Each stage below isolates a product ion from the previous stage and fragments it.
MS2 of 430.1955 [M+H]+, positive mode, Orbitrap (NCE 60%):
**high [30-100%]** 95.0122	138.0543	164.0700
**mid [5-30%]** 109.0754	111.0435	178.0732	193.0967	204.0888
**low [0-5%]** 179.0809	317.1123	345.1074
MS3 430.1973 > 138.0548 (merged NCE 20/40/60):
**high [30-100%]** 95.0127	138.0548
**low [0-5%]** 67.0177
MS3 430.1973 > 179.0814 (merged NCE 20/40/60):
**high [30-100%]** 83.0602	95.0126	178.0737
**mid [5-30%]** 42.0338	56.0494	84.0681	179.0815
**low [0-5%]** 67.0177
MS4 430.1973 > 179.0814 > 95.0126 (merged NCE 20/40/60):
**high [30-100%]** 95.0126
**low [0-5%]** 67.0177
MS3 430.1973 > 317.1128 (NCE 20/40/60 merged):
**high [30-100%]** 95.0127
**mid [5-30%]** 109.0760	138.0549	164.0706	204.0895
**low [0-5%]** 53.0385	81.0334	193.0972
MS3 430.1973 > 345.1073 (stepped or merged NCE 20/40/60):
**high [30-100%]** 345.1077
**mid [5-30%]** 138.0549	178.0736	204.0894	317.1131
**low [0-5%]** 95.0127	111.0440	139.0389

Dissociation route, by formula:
C22H28N3O6+ -(C15H20N2O4)-> C7H8NO2+
C22H28N3O6+ -(C13H17NO4)-> C9H11N2O2+ -(C4H8N2)-> C5H3O2+
C22H28N3O6+ -(C6H11NO)-> C16H17N2O5+
C22H28N3O6+ -(C5H11N)-> C17H17N2O6+
MolecularFormula:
C22H27N3O6
Any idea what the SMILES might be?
O=C(COc1coc(CN2CCN(C(=O)c3ccco3)CC2)cc1=O)N1CCCCC1
